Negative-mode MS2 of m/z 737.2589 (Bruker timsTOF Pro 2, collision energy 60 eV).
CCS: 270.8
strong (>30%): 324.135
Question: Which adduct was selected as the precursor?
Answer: [2M-H]-
Question: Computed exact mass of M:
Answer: 369.1325
Question: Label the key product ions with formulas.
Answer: 324.135 C18H18N3O3-
Question: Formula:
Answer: C19H19N3O5
Question: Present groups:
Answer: carboxylic acid, amide, benzene ring, furan, pyrazole
Question: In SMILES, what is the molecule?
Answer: n1(C2CCOCC2)ncc(C(=O)Nc2ccc3oc(C(=O)O)cc3c2)c1C
Question: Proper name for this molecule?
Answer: 5-[5-methyl-1-(oxan-4-yl)-1H-pyrazole-4-amido]-1-benzofuran-2-carboxylic acid
